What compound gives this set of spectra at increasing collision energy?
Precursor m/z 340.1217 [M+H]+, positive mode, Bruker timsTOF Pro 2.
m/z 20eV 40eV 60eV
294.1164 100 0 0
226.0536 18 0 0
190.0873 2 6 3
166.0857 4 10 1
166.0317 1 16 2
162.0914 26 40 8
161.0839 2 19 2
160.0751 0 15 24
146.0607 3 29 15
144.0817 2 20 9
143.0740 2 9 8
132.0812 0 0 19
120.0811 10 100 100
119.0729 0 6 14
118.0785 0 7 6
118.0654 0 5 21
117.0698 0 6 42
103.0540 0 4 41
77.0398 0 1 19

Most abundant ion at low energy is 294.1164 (C15H20NO3S+); at high energy it is 120.0811 (C8H10N+).
1. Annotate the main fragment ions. 294.1164 C15H20NO3S+; 226.0536 C10H12NO3S+; 166.0317 C8H8NOS+; 162.0914 C10H12NO+; 161.0839 C10H11NO+; 160.0751 C10H10NO+; 146.0607 C9H8NO+; 144.0817 C10H10N+
2. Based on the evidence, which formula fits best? C16H21NO5S
3. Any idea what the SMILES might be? CC(C(=O)O)c1cccc(NC(=O)CS(=O)(=O)C2CCCC2)c1
